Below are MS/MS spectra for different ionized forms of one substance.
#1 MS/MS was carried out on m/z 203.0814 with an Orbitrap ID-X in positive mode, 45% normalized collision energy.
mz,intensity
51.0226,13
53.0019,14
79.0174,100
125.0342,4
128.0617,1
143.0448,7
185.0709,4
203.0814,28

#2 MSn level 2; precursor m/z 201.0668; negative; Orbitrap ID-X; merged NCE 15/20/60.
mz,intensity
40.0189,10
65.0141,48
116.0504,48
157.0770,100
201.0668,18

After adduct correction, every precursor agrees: 202.0741 from 203.0814 as [M+H]+; 202.0741 from 201.0668 as [M-H]-.
{"formula": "C11H10N2O2", "fragments": "from the [M-H]- precursor, 157.0770 C10H9N2-; 65.0141 C3HN2-", "smiles": "O=C(O)c1cc(Cc2ccccc2)[nH]n1"}
